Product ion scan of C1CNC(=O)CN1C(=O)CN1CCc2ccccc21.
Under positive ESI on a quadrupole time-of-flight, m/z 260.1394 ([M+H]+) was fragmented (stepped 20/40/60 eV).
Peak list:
132.081 100
117.058 20
260.140 8
115.055 6
105.070 5
130.066 4
131.073 3
77.039 2
119.073 2
